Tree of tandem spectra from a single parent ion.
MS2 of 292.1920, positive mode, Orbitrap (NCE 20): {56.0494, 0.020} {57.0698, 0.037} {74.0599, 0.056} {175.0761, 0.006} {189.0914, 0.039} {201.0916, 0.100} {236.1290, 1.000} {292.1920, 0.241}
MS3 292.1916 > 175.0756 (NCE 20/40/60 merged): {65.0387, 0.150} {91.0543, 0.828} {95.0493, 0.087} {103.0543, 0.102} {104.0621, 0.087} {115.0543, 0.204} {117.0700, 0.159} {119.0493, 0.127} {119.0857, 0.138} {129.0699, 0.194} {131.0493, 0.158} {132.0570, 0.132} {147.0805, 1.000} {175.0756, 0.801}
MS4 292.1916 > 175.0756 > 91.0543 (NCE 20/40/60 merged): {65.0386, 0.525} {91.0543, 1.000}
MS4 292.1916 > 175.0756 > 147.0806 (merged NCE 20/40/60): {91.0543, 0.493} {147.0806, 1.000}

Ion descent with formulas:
C17H26NO3+ -(C6H15NO)-> C11H11O2+ -(C4H4O2)-> C7H7+
C17H26NO3+ -(C6H15NO)-> C11H11O2+ -(CO)-> C10H11O+
Determine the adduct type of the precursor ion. [M+H]+
What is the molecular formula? C17H25NO3
What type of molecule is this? Benzenoids / Tetralins
What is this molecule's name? Levobunolol
Top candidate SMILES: CC(C)(C)NCC(O)COc1cccc2c1CCCC2=O
